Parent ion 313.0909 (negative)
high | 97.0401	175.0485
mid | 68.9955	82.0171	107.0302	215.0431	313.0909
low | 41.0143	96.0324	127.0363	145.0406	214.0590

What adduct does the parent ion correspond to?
[M-H]-
Formula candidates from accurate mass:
C16H20F2S2 (+2.3 ppm), C13H13F3N4O2 (-2.8 ppm), C9H19ClN4O6 (-3.6 ppm), C13H25Cl2O2P (+4.0 ppm); 27 CHNOPSFCl formulas within 5 ppm
Empirical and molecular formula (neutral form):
C13H13F3N4O2
Identify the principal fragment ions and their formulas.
214.0590 C9H7F3N3-; 175.0485 C7H6F3N2-; 145.0406 C8H5N2O-; 97.0401 C4H5N2O-; 82.0171 C3H2N2O-; 68.9955 CF3-
The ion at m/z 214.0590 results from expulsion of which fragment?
C4H5NO2
Suggested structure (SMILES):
Cc1cc(NC(=O)Cn2nc(C(F)(F)F)cc2C2CC2)no1
Which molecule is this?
2-[5-cyclopropyl-3-(trifluoromethyl)-1H-pyrazol-1-yl]-N-(5-methyl-3-isoxazolyl)acetamide
Instrument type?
Orbitrap ID-X, MSn scans merged into one pseudo-MS2
Collision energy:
stepped or merged NCE 20/30/40/60
